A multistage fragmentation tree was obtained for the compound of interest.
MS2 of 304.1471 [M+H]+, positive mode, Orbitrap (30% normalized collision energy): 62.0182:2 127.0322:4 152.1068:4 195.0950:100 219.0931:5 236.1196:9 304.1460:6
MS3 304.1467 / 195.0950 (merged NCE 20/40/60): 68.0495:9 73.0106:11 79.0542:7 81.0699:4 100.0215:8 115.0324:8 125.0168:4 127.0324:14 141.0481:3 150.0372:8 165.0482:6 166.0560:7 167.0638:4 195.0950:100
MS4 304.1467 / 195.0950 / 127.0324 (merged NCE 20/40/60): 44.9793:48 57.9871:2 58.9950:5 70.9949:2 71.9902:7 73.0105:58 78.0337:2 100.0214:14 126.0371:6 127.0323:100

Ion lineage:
C16H22N3OS+, minus C6H7NO gives C10H15N2S+, minus C5H8 gives C5H7N2S+
FORMULA	C16H21N3OS
SMILES	Cc1cnc(N2CCC(COc3ncccc3C)CC2)s1
